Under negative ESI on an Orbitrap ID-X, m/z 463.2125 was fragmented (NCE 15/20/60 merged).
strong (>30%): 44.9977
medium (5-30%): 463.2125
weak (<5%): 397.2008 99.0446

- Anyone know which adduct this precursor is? [M+HCOO]-
- Monoisotopic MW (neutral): 418.2156
- Molecular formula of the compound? C24H31FO5
- Determine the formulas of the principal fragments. 397.2008 C24H29O5-; 44.9977 CHO2-
- Substructures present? ester, ketone, alcohol, steroid-type tetracycle
- Assigned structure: C12(C)C=CC(=O)C=C1C(C)CC1C3CCC(OC(C)=O)(C(C)=O)C3(C)CC(O)C12F
- Structure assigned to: Fluorometholone acetate
